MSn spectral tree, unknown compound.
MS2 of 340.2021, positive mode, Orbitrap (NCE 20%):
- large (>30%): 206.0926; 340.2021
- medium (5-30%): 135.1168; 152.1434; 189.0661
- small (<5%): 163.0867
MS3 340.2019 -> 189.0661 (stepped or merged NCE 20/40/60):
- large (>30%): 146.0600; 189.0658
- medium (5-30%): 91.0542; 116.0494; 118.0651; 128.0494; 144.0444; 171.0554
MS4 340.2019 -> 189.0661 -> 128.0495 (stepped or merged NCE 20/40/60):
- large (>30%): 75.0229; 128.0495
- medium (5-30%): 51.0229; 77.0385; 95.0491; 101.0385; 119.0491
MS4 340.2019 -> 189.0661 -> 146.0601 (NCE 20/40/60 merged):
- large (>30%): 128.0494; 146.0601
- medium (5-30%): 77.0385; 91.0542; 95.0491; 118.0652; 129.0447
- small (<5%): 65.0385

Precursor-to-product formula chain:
C20H26N3O2+ -(C10H17N)-> C10H9N2O2+ -(CH3NO2)-> C9H6N+
C20H26N3O2+ -(C10H17N)-> C10H9N2O2+ -(CHNO)-> C9H8NO+
{"adduct": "[M+H]+", "formula": "C20H25N3O2", "smiles": "O=C(Nc1ccc2c(c1)C(=O)NCC2)NC1CC2CC1C1CCCC21"}
